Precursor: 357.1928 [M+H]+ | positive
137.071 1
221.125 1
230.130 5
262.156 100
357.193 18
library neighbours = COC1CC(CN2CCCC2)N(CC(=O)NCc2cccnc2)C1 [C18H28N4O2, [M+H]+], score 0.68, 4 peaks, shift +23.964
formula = C19H24N4O3
precursor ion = C19H25N4O3+
fragments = 262.156 C14H20N3O2+, 230.130 C13H16N3O+
name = 2-[(2S,4R)-4-methoxy-2-[(pyridin-3-yloxy)methyl]pyrrolidin-1-yl]-N-[(pyridin-3-yl)methyl]acetamide
smiles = COC1CC(COc2cccnc2)N(CC(=O)NCc2cccnc2)C1
instrument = Bruker timsTOF Pro 2
collision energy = 20 eV
ccs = 177.8
